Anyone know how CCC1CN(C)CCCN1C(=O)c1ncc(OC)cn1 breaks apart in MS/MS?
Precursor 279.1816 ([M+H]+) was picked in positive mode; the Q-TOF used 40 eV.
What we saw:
mz <- c(82.0285, 109.0399, 111.0553, 112.0997, 123.0553, 127.0511, 136.0508, 137.0348, 139.0510, 155.0454, 166.0621, 180.0776, 194.0934, 208.1093)
relInt <- c(3, 81, 4, 3, 4, 4, 29, 100, 4, 3, 17, 8, 12, 7)
annotation <- c("C4H4NO+", "C5H5N2O+", "C5H7N2O+", "C6H12N2+", NA, NA, "C6H6N3O+", "C6H5N2O2+", "C6H7N2O2+", NA, "C7H8N3O2+", "C8H10N3O2+", "C9H12N3O2+", "C10H14N3O2+")
